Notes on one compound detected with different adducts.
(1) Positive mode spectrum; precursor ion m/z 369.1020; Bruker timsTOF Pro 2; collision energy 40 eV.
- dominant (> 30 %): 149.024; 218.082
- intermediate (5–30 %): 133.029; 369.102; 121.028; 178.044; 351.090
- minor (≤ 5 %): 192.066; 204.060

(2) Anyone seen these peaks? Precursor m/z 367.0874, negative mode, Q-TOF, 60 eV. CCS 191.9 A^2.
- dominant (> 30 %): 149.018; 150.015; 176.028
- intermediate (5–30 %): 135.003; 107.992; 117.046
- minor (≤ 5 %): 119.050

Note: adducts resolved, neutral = 368.0947 from 369.1020 as [M+H]+, 368.0947 from 367.0874 as [M-H]-.
Formula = C18H16N4O3S
Fragments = from the [M+H]+ precursor, 218.082 C12H12NO3+, 178.044 C8H8N3S+, 149.024 C8H5O3+, 133.029 C8H5O2+, 121.028 C7H5O2+
Smiles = O=C(O)c1cccc(C(=O)N2CCN(c3ncnc4sccc34)CC2)c1
Name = 3-(4-{thieno[2,3-d]pyrimidin-4-yl}piperazine-1-carbonyl)benzoic acid
